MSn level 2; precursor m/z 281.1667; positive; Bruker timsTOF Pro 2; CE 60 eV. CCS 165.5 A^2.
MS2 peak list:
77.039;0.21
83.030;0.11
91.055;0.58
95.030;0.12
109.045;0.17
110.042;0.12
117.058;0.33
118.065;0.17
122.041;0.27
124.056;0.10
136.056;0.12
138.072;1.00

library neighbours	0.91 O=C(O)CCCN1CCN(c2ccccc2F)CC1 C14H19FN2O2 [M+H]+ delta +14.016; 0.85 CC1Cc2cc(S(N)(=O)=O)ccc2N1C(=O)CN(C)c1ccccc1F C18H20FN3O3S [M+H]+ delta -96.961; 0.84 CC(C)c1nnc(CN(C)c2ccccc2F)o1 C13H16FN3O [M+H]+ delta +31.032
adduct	[M+H]+
candidate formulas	C15H21FN2O2 (+2.6 ppm), C15H24N2OS (-5.4 ppm), C10H22ClFN6 (+5.6 ppm), C8H18F2N8O (+8.1 ppm), C10H24N4O3S (+9.0 ppm); 13 CHNOPSFCl formulas within 10 ppm
formula	C15H21FN2O2
precursor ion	C15H22FN2O2+
diagnostic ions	109.045 = fluorobenzyl
smiles	O=C(O)CCCCN1CCN(c2ccccc2F)CC1
